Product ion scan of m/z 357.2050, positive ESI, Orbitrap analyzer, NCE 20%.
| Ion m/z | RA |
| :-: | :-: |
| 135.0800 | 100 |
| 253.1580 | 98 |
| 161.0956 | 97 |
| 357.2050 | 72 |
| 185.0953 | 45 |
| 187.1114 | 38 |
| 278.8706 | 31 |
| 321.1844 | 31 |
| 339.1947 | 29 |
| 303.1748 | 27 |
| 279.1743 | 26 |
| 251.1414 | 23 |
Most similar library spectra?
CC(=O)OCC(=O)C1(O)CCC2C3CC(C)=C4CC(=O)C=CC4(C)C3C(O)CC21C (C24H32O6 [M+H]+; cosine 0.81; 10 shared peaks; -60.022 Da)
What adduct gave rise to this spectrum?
[M+H-H2O]+
Write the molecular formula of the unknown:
C22H30O5
Which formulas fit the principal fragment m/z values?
339.1947 C22H27O3+; 321.1844 C22H25O2+; 303.1748 C22H23O+; 253.1580 C18H21O+; 187.1114 C13H15O+; 185.0953 C13H13O+; 161.0956 C11H13O+; 135.0800 C9H11O+
Output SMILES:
CC1CC2C(C(O)CC3(C)C2CCC3(O)C(=O)CO)C2(C)C=CC(=O)C=C12
Name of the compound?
methylprednisolone
